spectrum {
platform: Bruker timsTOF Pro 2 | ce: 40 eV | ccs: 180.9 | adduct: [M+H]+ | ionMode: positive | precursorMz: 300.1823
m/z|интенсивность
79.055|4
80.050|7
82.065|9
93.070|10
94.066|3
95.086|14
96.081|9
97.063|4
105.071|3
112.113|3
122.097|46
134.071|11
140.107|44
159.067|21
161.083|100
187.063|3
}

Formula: C16H21N5O
Groups: amide; secondary amine; benzene ring; piperidine
Smiles: O=C(CCC1CCNCC1)Nc1ccc(-c2ncn[nH]2)cc1
